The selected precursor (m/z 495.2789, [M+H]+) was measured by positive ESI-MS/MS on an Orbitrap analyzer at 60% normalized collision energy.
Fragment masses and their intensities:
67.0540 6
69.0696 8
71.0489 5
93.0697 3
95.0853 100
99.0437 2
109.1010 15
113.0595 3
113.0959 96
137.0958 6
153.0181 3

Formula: C23H42O11
Class: Carbohydrates and carbohydrate conjugates
Smiles: CCC(C)C(CC(O)CC(=O)O)OC(=O)CC(O)CC(OC1OC(CO)C(O)C1O)C(C)CC
